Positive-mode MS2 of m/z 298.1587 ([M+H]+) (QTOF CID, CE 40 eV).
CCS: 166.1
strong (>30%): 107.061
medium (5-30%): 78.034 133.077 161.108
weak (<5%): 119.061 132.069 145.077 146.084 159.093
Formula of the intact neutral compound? C14H23N3O2S
What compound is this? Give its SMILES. CCCCS(=O)(=O)NC1CCN(c2ccccn2)CC1
